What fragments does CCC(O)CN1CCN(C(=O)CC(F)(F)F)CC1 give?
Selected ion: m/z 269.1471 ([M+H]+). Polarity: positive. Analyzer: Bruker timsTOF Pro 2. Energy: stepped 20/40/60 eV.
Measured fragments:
- MAJOR (30-100%): 180.0638, 251.1371, 269.1476
- MODERATE (5-30%): 70.0651, 83.0105, 98.0965, 111.0053, 141.1392, 154.0479, 208.0948, 209.0912
- MINOR (0-5%): 90.9989, 99.0932, 197.0899, 226.1050
